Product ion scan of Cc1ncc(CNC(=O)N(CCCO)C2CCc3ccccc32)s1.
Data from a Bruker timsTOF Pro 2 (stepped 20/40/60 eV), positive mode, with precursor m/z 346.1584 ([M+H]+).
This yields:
+++ 30-100%: 117.070 [C9H9+]; 230.096 [C9H16N3O2S+]
++ 5-30%: 76.076 [C3H10NO+]; 91.054 [C7H7+]; 100.022 [C4H6NS+]; 112.022 [C5H6NS+]; 115.055 [C9H7+]; 155.028 [C6H7N2OS+]; 232.093 [C12H14N3S+]
Ion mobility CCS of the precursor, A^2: 186.3
